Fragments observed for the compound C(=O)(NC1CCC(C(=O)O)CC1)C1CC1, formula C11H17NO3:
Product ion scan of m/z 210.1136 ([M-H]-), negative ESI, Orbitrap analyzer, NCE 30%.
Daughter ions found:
84.045 57
125.061 13
166.123 48
210.113 100
